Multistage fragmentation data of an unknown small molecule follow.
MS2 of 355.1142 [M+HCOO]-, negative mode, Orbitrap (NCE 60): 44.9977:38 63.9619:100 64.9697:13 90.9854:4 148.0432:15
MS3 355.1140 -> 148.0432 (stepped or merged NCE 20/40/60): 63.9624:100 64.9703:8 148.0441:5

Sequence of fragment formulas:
C13H21F2N2O5S- -(C8H11F2NO3)-> C5H10NO2S-
{"formula": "C12H20F2N2O3S", "smiles": "O=C(NC1CCC(F)(F)CC1)N1CCCS(=O)(=O)CC1"}
